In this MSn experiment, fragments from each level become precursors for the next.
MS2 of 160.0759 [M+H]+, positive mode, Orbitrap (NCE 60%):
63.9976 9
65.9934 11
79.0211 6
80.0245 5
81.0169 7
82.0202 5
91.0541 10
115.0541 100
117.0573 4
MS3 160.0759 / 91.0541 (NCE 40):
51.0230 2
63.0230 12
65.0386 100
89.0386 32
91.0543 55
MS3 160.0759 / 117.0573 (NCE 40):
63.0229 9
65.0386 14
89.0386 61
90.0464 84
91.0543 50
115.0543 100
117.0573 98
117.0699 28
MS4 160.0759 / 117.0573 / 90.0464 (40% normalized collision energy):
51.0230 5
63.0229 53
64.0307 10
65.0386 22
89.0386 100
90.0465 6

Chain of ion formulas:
C10H10NO+, minus C3H3NO gives C7H7+
C10H10NO+, minus C2H3O gives C8H7N+, minus CHN gives C7H6+
{"formula": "C10H9NO", "class": "Indanones", "smiles": "NC=C1Cc2ccccc2C1=O", "name": "Drinidene"}
